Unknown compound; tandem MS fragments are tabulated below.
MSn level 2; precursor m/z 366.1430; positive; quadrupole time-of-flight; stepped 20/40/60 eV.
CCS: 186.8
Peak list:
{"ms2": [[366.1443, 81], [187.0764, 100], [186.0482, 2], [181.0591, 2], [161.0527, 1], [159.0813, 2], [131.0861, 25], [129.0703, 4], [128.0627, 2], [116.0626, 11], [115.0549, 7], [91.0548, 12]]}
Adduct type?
[M+H]+
Molecular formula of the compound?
C18H18F3N3O2
Annotation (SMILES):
c1(C)c(C(=O)Nc2c(C)c(C(F)(F)F)nn2C)oc2c(C)ccc(C)c12
